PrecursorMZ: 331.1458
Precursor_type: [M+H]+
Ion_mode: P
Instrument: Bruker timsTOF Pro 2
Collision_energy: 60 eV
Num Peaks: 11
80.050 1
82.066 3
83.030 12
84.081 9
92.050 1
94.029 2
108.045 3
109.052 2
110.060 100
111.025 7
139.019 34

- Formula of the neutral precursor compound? C18H19FN2O3
- Which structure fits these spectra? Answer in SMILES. Cc1cnccc1OC1CCN(C(=O)c2cccc(F)c2O)CC1
- Compound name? 2-fluoro-6-{4-[(3-methylpyridin-4-yl)oxy]piperidine-1-carbonyl}phenol
